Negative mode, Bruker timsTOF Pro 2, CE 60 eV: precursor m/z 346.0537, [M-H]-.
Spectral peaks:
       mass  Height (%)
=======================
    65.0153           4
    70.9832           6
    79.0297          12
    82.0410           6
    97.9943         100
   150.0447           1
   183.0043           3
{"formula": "C15H14ClN5OS", "smiles": "Cc1cccc(Cc2cnc(NC(=O)c3n[nH]nc3C)s2)c1Cl"}
